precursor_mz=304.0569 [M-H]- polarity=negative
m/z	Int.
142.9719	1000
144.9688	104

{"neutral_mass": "305.0641", "formula": "C16H16ClNOS", "precursor_ion": "C16H15ClNOS-", "rdbe": "9", "groups": "amide, thioether, benzene ring, aryl chloride", "smiles": "Cc1ccc(NC(=O)CCSc2ccc(Cl)cc2)cc1", "instrument": "Orbitrap ID-X", "collision_energy": "NCE 60"}
